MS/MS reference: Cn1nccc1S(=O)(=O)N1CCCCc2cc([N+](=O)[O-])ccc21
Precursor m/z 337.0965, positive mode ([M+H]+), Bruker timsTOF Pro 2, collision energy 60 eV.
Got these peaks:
81.045,98
83.060,40
115.054,7
117.058,30
118.066,15
129.058,8
130.065,68
132.080,6
143.073,7
144.081,100
145.088,69
157.076,8
CCS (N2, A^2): 177.1
